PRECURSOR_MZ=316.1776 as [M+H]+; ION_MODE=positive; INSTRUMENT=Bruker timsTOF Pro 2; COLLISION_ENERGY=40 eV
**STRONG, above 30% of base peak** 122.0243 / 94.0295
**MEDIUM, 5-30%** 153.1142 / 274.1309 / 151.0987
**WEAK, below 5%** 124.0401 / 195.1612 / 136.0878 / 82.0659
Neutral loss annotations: C3H6 (propene) to 274.1309
Determine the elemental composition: C16H21N5O2
Output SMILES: CC(C)n1cnnc1C1CCN(C(=O)c2cncc(O)c2)CC1
Compound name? 5-{4-[4-(propan-2-yl)-4H-1,2,4-triazol-3-yl]piperidine-1-carbonyl}pyridin-3-ol
